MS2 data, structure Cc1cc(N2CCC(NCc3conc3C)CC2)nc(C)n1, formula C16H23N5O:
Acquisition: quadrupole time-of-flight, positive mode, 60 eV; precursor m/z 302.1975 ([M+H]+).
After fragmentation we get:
- tall (over 30%): 107.061 108.069 136.087 150.103
- medium (5 to 30%): 123.092 148.088 162.103 190.134
